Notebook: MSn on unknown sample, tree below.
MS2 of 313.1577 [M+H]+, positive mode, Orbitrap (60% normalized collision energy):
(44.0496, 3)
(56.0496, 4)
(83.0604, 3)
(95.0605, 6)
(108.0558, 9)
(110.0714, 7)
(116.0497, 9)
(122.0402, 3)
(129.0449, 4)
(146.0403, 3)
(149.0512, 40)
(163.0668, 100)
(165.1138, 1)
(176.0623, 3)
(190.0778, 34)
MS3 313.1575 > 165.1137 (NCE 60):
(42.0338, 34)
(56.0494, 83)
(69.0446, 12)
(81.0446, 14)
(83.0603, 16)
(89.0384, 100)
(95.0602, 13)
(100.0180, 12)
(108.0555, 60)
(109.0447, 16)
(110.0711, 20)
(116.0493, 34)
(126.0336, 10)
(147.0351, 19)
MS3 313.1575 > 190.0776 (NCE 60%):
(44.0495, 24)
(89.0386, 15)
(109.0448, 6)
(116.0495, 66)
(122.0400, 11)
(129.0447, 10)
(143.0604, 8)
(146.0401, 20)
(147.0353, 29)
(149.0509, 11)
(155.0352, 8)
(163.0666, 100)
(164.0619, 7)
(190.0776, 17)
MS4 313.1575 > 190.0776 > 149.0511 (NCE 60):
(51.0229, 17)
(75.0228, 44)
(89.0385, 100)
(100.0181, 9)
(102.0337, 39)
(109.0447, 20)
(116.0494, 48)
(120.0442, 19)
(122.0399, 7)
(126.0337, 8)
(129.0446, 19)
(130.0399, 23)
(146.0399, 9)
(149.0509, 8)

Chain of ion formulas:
C16H18FN6+ -(C8H5FN2)-> C8H13N4+
C16H18FN6+ -(C6H9N3)-> C10H9FN3+ -(C2H3N)-> C8H6FN2+
Suggest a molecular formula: C16H17FN6. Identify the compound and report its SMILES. Cn1cc(N2CCN(c3ncnc4c(F)cccc34)CC2)cn1.
